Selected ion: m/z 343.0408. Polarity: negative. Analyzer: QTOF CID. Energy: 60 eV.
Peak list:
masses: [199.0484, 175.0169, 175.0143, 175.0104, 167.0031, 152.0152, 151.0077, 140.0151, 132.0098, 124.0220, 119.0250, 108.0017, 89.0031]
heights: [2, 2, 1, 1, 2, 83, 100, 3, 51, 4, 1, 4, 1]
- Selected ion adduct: [M-H]-
- Which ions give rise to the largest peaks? 152.0152 C7H3FNO2-
- Product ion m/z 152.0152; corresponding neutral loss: C6H9NO4S
- Neutral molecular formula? C13H13FN2O6S
- IHD? 8
- Substructures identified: carboxylic acid; sulfonamide; benzene ring; pyrrolidine; aryl fluoride
- Assigned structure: CC1CN(S(=O)(=O)c2cc3oc(=O)[nH]c3cc2F)CC1C(=O)O
